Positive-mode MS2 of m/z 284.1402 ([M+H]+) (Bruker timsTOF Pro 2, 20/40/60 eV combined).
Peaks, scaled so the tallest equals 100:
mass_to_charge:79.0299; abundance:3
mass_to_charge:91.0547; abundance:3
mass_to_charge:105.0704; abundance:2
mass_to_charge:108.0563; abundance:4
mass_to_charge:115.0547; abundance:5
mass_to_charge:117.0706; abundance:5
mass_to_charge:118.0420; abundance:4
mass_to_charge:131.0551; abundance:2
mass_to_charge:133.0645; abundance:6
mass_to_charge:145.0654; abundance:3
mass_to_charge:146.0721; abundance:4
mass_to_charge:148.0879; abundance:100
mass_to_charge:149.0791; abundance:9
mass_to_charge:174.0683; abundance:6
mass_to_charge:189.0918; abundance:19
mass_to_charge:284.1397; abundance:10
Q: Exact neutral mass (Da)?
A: 283.1321
Q: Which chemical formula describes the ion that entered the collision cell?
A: C16H18N3O2+
Q: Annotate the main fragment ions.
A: 189.0918 C12H13O2+, 148.0879 C8H10N3+, 133.0645 C9H9O+, 117.0706 C9H9+, 115.0547 C9H7+
Q: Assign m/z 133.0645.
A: C9H9O+
Q: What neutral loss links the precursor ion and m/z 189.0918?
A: C4H5N3
Q: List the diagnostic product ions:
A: 91.0547 = benzyl/tropylium
Q: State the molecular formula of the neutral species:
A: C16H17N3O2
Q: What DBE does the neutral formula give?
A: 10
Q: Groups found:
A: aniline nitrogen; benzene ring; pyrrolidine; pyrimidine
Q: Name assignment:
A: 2-[2-(2,3-dihydro-1,4-benzodioxin-6-yl)pyrrolidin-1-yl]pyrimidine
Q: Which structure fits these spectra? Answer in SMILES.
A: c1cnc(N2CCCC2c2ccc3c(c2)OCCO3)nc1
